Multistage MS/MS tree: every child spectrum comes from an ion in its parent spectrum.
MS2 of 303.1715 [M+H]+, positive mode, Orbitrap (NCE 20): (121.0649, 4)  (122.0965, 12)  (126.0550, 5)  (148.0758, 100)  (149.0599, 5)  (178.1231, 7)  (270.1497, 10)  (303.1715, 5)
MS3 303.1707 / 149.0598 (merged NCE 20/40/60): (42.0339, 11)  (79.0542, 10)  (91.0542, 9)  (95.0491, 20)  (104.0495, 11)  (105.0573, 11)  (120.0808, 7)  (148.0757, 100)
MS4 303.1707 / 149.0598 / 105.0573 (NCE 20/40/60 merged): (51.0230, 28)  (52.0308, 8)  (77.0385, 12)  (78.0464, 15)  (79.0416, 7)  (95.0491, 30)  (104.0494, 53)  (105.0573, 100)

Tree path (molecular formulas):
C17H23N2O3+, minus C8H14N2O gives C9H9O2+
{"formula": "C17H22N2O3", "class": "Carbonyl compounds", "smiles": "CC(C=CC(=O)NO)=CC(C)C(=O)c1ccc(N(C)C)cc1", "name": "trichostatin A"}
